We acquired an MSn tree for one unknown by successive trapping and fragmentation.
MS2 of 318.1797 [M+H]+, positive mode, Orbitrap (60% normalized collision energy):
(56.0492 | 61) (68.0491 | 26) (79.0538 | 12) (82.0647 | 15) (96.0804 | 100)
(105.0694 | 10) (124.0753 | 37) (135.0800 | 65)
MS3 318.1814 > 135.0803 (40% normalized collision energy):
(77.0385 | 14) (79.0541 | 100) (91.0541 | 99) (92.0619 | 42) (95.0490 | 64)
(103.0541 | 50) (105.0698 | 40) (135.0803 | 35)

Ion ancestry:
C17H24N3O3+ -(C8H13N3O2)-> C9H11O+
{"formula": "C17H23N3O3", "smiles": "COc1cc(C)cc(CNC(=O)NC2CC(=O)N(C3CC3)C2)c1", "name": "3-(1-cyclopropyl-5-oxopyrrolidin-3-yl)-1-[(3-methoxy-5-methylphenyl)methyl]urea"}
